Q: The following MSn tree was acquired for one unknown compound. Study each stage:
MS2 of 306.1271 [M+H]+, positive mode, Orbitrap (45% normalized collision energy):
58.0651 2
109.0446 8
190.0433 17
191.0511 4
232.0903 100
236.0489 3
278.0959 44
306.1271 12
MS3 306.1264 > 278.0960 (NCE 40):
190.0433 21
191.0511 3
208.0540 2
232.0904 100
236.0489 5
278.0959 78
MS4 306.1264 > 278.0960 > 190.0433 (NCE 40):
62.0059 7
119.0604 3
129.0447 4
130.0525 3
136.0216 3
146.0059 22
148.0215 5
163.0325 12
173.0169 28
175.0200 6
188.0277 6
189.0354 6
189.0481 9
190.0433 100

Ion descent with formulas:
C15H20N3O2S+ -(C2H4)-> C13H16N3O2S+ -(C4H8O2)-> C9H8N3S+
{"formula": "C15H19N3O2S", "smiles": "s1c2c(c3c(NCCC)ncnc13)C(C(=O)OCC)CC2"}
